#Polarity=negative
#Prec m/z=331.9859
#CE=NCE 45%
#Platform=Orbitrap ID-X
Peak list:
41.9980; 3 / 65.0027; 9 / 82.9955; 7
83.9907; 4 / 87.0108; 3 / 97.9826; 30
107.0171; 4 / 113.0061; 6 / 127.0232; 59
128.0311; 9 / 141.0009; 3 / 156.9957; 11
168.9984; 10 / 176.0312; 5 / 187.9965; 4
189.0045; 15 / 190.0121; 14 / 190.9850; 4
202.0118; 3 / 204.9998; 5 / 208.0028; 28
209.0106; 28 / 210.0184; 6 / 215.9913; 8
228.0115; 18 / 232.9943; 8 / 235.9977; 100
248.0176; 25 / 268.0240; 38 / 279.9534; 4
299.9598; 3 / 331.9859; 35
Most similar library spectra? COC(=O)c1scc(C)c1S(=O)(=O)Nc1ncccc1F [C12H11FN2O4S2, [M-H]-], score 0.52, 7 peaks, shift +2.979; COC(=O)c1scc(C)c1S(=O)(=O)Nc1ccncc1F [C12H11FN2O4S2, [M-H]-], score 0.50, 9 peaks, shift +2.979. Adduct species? [M-H]-. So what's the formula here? C12H9F2NO4S2. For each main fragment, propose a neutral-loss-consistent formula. 279.9534 C11H3FNO3S2-, 128.0311 C6H4F2N-, 87.0108 C6HN-. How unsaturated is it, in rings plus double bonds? 8. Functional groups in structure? ester; methoxy; aniline nitrogen; sulfonamide; benzene ring; thiophene; aryl fluoride. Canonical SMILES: COC(=O)c1sccc1S(=O)(=O)Nc1cc(F)ccc1F.
